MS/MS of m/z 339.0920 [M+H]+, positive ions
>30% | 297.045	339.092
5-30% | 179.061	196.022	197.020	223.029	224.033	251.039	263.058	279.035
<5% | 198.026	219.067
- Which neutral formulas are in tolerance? C13H23Cl2F3S (-0.7 ppm), C17H14N4O2S (+2.9 ppm), C7H18ClF2N6O3P (+3.7 ppm), C10H14F3N6O2P (-6.1 ppm), C21H16ClFO (-7.8 ppm); 102 CHNOPSFCl formulas within 10 ppm
- Elemental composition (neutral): C17H14N4O2S
- Proposed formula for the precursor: C17H15N4O2S+
- What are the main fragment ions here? 297.045 C14H9N4O2S+; 279.035 C14H7N4OS+; 251.039 C13H7N4S+
- Functional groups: carboxylic acid; nitrile; pyridine; thiophene; pyrazole
- In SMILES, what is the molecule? CC(C)n1ncc2c(C(=O)O)cc(C=Cc3cc(C#N)cs3)nc21
- Assigned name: 6-[2-(4-cyanothiophen-2-yl)ethenyl]-1-(propan-2-yl)-1H-pyrazolo[3,4-b]pyridine-4-carboxylic acid
- MS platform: Bruker timsTOF Pro 2
- CE: stepped 20/40/60 eV
- Collision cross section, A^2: 189.2
